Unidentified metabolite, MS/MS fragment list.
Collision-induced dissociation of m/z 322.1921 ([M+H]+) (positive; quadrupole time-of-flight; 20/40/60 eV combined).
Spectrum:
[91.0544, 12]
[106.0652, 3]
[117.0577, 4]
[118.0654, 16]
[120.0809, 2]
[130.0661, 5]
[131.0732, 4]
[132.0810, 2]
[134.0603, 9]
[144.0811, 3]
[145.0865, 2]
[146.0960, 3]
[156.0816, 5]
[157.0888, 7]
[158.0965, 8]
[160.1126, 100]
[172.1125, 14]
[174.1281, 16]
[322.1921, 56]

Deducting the [M+H]+ adduct from the precursor gives 322.1921 - 1.0073 = 321.1848 Da.
Of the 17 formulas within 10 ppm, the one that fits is C20H23N3O (+2.2 ppm, RDBE 11).
Assign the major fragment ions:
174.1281 C12H16N+, loss of C8H8N2O
172.1125 C12H14N+, loss of C8H10N2O
160.1126 C11H14N+, loss of C9H10N2O
118.0654 C8H8N+, loss of C12H16N2O
91.0544 C7H7+, loss of C13H17N3O; benzyl/tropylium
Bond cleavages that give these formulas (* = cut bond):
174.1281 *Cc1ccccc1N1CCCC1C*
172.1125 *Cc1ccccc1N1CCCC1C*
The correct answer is 3-{[(6R)-2,8-diazatricyclo[8.4.0.0,2,6]tetradeca-1(14),10,12-trien-8-yl]methyl}benzamide, C20H23N3O, SMILES NC(=O)c1cccc(CN2Cc3ccccc3N3CCCC3C2)c1.
